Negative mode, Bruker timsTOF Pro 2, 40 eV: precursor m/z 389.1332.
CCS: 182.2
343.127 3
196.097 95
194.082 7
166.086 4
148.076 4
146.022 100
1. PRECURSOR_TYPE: [M+HCOO]-
2. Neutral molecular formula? C16H19F3N2O3
3. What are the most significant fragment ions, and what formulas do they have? 196.097 C10H14NO3-, 148.076 C9H10NO-, 146.022 C6H3F3N-
4. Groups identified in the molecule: amide, alcohol, pyridine, trifluoromethyl
5. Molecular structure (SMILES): O=C(NCC12CCCC(CO)(CO1)C2)c1cccnc1C(F)(F)F
